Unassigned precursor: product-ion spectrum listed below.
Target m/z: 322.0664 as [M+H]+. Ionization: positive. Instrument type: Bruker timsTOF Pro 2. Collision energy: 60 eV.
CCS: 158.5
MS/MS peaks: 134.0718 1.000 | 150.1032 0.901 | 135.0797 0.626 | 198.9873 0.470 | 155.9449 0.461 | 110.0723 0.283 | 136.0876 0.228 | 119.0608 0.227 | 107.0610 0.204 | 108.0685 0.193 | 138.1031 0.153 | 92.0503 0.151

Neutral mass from [M+H]+: 322.0664 - 1.0073 = 321.0591 Da.
The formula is C13H16BrN5 (+0.7 ppm, RDBE 8).
Interpreting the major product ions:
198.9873 C7H8BrN2+, loss of C6H9N3
155.9449 C5H3BrN+, loss of C8H14N4
150.1032 C8H12N3+, loss of C5H5BrN2
135.0797 C7H9N3+, loss of C6H8BrN2
134.0718 C7H8N3+, loss of C6H9BrN2
Confirmed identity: 3-bromo-2-[3-(4-methyl-4H-1,2,4-triazol-3-yl)piperidin-1-yl]pyridine, C13H16BrN5, C1C(c2nncn2C)CCCN1c1ncccc1Br
